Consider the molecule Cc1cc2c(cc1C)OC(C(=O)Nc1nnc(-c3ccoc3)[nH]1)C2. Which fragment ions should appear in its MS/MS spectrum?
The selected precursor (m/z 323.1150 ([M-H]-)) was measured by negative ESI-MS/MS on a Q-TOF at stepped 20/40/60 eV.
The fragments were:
LARGE (over 30%): 323.115 [C17H15N4O3-], 149.047 [C6H5N4O-]
MEDIUM (5 to 30%): 121.052 [C5H5N4-], 175.026 [C7H3N4O2-], 147.082 [C10H11O-], 147.031 [C6H3N4O-]
SMALL (up to 5%): 145.066 [C10H9O-]
CCS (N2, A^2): 185.9
